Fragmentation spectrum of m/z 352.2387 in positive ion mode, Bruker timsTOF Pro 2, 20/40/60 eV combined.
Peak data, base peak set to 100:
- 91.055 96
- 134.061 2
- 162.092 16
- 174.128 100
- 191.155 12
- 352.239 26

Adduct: [M+H]+
Neutral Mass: 351.2311
Precursor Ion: C22H30N3O+
Fragments: 174.128 C12H16N+; 162.092 C10H12NO+; 91.055 C7H7+
Diagnostic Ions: 91.055 = benzyl/tropylium
Formula: C22H29N3O
Rdbe: 10
Groups: secondary amine, tertiary amine, benzene ring, pyridine, piperidine
Smiles: c1ccc(CN2CCCC(NC3CCCOC3c3ccncc3)C2)cc1
